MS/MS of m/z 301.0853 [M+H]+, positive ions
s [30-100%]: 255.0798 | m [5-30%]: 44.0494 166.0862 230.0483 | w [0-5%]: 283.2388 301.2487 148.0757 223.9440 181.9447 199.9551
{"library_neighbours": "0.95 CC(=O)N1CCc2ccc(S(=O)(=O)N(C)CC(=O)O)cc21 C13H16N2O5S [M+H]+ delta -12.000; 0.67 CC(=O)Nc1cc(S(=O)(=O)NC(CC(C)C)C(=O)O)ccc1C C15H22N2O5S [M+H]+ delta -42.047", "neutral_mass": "300.0780", "candidate_formulas": "C12H16N2O5S (+0.1 ppm), C15H13ClN4O (+0.8 ppm), C15H12F4O2 (+2.3 ppm), C15H21ClS2 (+2.3 ppm), C7H11F3N6O4 (-4.5 ppm); 26 CHNOPSFCl formulas within 5 ppm", "formula": "C12H16N2O5S", "fragments": "255.0798 C11H15N2O3S+; 230.0483 C9H12NO4S+; 44.0494 C2H6N+", "smiles": "CC(=O)Nc1ccc(C)c(S(=O)(=O)N(C)CC(=O)O)c1", "instrument": "Orbitrap ID-X", "collision_energy": "NCE 15%"}
